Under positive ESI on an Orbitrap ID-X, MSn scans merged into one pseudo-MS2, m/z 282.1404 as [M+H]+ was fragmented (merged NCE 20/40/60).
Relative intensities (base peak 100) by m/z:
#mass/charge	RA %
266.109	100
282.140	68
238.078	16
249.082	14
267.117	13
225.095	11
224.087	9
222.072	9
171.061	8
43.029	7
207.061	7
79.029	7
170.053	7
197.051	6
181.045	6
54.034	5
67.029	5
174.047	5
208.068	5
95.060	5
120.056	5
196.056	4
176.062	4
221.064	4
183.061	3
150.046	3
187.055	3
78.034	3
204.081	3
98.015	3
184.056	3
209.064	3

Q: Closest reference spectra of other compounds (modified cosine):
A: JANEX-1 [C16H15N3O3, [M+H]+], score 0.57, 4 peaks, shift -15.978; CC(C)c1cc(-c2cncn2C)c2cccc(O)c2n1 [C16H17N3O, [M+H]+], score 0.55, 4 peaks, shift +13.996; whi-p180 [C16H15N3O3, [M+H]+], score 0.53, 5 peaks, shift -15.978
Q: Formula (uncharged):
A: C17H16FN3
Q: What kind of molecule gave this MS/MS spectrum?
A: Naphthalenes
Q: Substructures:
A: benzene ring, pyrimidine, aryl fluoride
Q: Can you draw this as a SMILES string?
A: CC(C)c1cc(-c2ccc(F)c3ccccc23)nc(N)n1
